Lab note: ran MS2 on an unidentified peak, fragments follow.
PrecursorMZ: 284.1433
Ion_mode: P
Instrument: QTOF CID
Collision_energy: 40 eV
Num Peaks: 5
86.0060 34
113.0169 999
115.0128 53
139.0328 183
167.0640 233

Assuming [M+H]+, subtracting the adduct gives 284.1433 - 1.0073 = 283.1360 Da for the neutral.
Elemental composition C13H21N3O2S (+2.0 ppm, RDBE 5), picked from 20 formulas within 10 ppm.
Peak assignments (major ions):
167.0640 C8H11N2S+, loss of C5H11NO2
139.0328 C6H7N2S+, loss of C7H15NO2
113.0169 C4H5N2S+, loss of C9H17NO2
86.0060 C3H4NS+, loss of C10H18N2O2
Q: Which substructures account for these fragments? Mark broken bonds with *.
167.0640 *C1CCN(c2nccs2)CC1
86.0060 *c1nccs1
Record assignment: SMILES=OCC1(NC2CCN(c3nccs3)CC2)CCOC1; formula=C13H21N3O2S
Stereo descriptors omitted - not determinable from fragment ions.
